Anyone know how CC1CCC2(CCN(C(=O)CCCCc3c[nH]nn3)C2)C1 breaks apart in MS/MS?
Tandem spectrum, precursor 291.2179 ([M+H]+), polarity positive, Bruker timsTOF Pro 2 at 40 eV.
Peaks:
67.042/3, 67.055/2, 69.070/2, 77.039/10, 79.055/26, 80.050/17, 81.071/56, 82.066/48, 95.086/6, 96.081/34, 107.050/2, 123.117/11, 138.128/9, 140.144/100, 152.082/4, 166.123/3, 182.155/9, 218.190/3, 234.186/2
